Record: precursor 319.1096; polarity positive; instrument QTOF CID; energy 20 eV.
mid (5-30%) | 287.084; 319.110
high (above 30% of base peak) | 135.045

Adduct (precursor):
[M+H]+
Possible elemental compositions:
C17H11FN6 (-1.9 ppm), C16H15FN2O4 (+2.3 ppm), C9H23N2O6PS (+2.8 ppm), C24H14O (-6.7 ppm); 68 CHNOPSFCl formulas within 10 ppm
What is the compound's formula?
C16H15FN2O4
Which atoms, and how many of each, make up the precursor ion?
C16H16FN2O4+
Detected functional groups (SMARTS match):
amide, methoxy, carbamate, benzene ring, aryl fluoride
Write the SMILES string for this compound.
c1cccc(C(=O)Nc2ccc(F)c(NC(=O)OC)c2)c1OC
